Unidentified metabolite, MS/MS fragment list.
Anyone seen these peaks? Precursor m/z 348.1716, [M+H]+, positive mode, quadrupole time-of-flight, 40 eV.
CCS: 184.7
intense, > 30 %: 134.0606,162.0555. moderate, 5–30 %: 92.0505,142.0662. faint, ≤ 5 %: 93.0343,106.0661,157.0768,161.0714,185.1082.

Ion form [M+H]+; neutral M computed as 348.1716 - 1.0073 = 347.1643.
Entry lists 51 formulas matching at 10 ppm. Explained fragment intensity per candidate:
C14H21N9S +0.8 ppm, 100%
C21H21N3O2 +2.7 ppm, 100%
C16H22ClN7 +5.2 ppm, 100%
The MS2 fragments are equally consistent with C21H21N3O2 and with C14H21N9S; C21H21N3O2 is the formula (+2.7 ppm, RDBE 13).
Fragment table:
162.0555 C9H8NO2+, loss of C12H14N2
142.0662 C10H8N+, loss of C11H14N2O2
134.0606 C8H8NO+, loss of C13H14N2O
92.0505 C6H6N+, loss of C15H16N2O2
Spectrum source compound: CCN(Cc1ccc2ccccc2n1)C(=O)c1cccc(NC(C)=O)c1, C21H21N3O2.
Isomeric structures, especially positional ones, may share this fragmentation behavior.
